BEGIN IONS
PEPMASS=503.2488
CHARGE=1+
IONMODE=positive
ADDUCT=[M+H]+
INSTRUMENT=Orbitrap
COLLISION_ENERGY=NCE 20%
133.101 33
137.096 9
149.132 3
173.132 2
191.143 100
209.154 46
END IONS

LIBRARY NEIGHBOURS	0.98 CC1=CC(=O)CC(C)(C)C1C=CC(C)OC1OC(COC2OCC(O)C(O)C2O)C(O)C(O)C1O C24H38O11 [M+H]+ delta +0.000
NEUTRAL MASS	502.2414
FORMULA	C24H38O11
FRAGMENTS	209.154 C13H21O2+, 191.143 C13H19O+, 137.096 C9H13O+, 133.101 C10H13+
GROUPS	ketone; alcohol; glycoside
NAME	Salvionoside B
SMILES	C1(OC2OCC(O)(CO)C2O)C(OC(C)C=CC2C(C)=CC(=O)CC2(C)C)OC(CO)C(O)C1O
